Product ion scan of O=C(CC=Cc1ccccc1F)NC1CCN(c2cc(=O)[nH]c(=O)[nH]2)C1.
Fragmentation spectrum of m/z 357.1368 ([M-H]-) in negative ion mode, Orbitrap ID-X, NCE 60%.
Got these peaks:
strong (>30%): 115.0548 [C9H7-] 41.9980 [CNO-]
medium (5-30%): 195.0879 [C8H11N4O2-] 135.0607 178.0616 [C8H8N3O2-]
